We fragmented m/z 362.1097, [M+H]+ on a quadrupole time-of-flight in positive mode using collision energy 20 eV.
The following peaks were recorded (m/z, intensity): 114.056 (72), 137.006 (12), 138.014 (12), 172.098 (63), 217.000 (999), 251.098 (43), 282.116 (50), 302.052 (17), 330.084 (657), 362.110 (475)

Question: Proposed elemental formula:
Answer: C15H23NO5S2
Question: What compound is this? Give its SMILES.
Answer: COCCC1COCCN1C(=O)c1cc(CS(C)(=O)=O)c(C)s1
